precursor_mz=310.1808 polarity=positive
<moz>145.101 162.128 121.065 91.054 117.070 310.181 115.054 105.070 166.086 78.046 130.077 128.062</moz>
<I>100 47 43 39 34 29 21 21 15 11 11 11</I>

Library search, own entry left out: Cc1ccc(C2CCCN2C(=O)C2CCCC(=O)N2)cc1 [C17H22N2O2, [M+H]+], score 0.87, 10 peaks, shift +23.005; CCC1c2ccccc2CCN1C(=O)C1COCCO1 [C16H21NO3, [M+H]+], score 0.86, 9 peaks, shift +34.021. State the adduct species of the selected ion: [M+H-H2O]+. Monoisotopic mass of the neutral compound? 327.1834. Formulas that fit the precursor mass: C13H25N7OS (-0.1 ppm), C11H27FN5O3P (+1.6 ppm), C20H25NO3 (+2.0 ppm), C15H26ClN5O (+4.6 ppm); 13 CHNOPSFCl formulas within 5 ppm. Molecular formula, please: C20H25NO3. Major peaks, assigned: 162.128 C11H16N+, 145.101 C11H13+, 121.065 C8H9O+. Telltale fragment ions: 91.054 = benzyl/tropylium. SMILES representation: COc1cccc(CC(=O)NCC(C)(O)CCc2ccccc2)c1. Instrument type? Orbitrap ID-X, MSn scans merged into one pseudo-MS2. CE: stepped or merged NCE 20/30/40/60.
